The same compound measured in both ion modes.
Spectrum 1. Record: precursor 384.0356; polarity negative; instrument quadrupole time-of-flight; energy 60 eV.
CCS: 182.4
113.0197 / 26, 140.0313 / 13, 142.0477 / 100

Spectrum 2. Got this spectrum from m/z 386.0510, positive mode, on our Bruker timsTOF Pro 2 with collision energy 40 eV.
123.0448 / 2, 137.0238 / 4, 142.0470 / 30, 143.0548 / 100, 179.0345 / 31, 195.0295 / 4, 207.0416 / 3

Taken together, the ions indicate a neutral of 385.0429 from 384.0356 as [M-H]-; 385.0437 from 386.0510 as [M+H]+.
- MolecularFormula: C16H13F2NO6S
- Identify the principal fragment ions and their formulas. from the [M-H]- precursor, 142.0477 C7H6F2N-; 140.0313 C7H4F2N-; 113.0197 C6H3F2-
- SMILES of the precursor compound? c1(S(=O)(=O)N(C)c2ccc(F)c(F)c2)cc2c(c(C(=O)O)c1)OCCO2
- Common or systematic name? 7-[(3,4-difluorophenyl)(methyl)sulfamoyl]-2,3-dihydro-1,4-benzodioxine-5-carboxylic acid
